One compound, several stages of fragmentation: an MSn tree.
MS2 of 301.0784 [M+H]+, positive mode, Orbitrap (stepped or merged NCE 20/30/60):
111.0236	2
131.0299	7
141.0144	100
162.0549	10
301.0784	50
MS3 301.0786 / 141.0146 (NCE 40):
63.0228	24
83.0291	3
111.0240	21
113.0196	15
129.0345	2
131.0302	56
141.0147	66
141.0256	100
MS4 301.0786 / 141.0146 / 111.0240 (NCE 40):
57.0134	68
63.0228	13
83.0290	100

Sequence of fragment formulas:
C16H11F2N2O2+, minus C9H8N2O gives C7H3F2O+
{"formula": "C16H10F2N2O2", "smiles": "O=C(Nc1nc(-c2ccccc2)co1)c1ccc(F)cc1F"}
